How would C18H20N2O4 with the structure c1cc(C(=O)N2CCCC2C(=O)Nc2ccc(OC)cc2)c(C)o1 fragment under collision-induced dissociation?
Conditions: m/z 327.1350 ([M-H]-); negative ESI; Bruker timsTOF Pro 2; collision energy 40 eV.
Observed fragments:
78.035(25) <C5H4N->, 106.031(87) <C6H4NO->, 107.037(84) <C6H5NO->, 134.025(999) <C7H4NO2->
180.066(72) <C9H10NO3->, 204.066(29) <C11H10NO3->, 204.089(85) <C11H12N2O2->, 219.114(33) <C12H15N2O2->
Ion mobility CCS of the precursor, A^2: 182.9
